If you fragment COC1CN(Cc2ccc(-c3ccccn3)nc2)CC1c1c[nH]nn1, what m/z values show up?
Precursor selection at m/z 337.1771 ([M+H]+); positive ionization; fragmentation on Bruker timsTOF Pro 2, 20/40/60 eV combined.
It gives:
|mz|RA|assignment|
|-----|-----|-----|
|115.055|5||
|130.066|3||
|141.058|12||
|142.065|18||
|144.081|13||
|156.069|3|C10H8N2+|
|157.077|14|C10H9N2+|
|168.069|3|C11H8N2+|
|169.077|56|C11H9N2+|
|171.092|100|C11H11N2+|
|198.103|6|C12H12N3+|
|251.130|4||
|337.178|34|C18H21N6O+|
